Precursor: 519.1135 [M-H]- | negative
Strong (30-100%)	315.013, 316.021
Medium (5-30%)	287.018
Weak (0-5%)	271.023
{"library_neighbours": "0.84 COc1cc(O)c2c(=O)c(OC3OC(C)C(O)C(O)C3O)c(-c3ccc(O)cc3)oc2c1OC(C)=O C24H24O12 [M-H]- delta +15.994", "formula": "C24H24O13", "class": "Phenylpropanoids and polyketides > Flavonoids > Flavonoid glycosides", "np_class": "Shikimates and Phenylpropanoids / Flavonoids / Flavonols", "smiles": "COc1c(O)cc(-c2oc3cc(O)cc(O)c3c(=O)c2OC2OC(C)C(OC(C)=O)C(O)C2O)cc1O", "reported_from": "Syzygium cumini", "instrument": "Orbitrap ID-X", "collision_energy": "NCE 45"}
